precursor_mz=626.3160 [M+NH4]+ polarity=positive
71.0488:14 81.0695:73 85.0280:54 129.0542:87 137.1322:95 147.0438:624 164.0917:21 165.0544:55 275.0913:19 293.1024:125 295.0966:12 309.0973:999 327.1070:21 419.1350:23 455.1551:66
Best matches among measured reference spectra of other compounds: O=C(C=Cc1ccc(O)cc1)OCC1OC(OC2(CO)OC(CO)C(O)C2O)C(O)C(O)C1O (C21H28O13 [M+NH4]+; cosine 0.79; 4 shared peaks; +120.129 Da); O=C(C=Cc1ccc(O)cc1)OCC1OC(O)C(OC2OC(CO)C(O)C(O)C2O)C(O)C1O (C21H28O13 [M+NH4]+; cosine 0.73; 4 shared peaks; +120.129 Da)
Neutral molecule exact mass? 608.2833
Give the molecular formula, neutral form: C31H44O12
State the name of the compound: ligurobustoside C
Which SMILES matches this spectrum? O=C(C=Cc1ccc(O)cc1)OC1C(CO)OC(OCC=C(C)CCC=C(C)C)C(O)C1OC1OC(C)C(O)C(O)C1O
Organism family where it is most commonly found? Oleaceae
Instrument: Orbitrap ID-X
Collision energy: NCE 15%
